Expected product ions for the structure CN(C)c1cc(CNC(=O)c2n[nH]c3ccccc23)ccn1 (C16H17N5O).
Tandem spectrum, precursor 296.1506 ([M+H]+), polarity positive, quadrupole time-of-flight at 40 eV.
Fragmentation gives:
strong (>30%): 145.040 152.119 178.098 135.092
medium (5-30%): 123.092 120.069 106.066 136.100
Collision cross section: 176.2
